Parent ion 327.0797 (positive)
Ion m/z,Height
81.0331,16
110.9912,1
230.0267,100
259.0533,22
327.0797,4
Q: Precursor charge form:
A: [M+H]+
Q: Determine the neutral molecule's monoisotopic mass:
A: 326.0725
Q: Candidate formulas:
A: C17H14N2O3S (-0.3 ppm), C9H16ClFN6O2S (-1.2 ppm), C15H16FO5P (+1.5 ppm), C9H18N4O5S2 (+1.7 ppm); 43 CHNOPSFCl formulas within 5 ppm
Q: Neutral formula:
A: C17H14N2O3S
Q: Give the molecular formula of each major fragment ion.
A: 259.0533 C13H11N2O2S+; 230.0267 C12H8NO2S+; 81.0331 C5H5O+
Q: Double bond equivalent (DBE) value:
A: 12
Q: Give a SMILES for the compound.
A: c1ccc(CNC(=O)c2cccc(NC(=O)c3cccs3)c2)o1
Q: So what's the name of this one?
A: N-(3-{[(2-furylmethyl)amino]carbonyl}phenyl)-2-thiophenecarboxamide
Q: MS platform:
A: Orbitrap ID-X
Q: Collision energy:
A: NCE 15%
